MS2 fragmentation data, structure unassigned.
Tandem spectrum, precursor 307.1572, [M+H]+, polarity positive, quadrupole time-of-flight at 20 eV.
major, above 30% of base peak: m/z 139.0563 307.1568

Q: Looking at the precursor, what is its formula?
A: C15H20FN4O2+
Q: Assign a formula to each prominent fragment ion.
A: 139.0563 C8H8FO+
Q: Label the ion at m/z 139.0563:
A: C8H8FO+
Q: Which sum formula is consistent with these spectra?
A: C15H19FN4O2
Q: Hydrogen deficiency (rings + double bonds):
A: 8
Q: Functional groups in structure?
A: methoxy, tertiary amine, benzene ring, morpholine, aryl fluoride
Q: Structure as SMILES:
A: COc1ccc(CN2CCOC(c3nncn3C)C2)cc1F
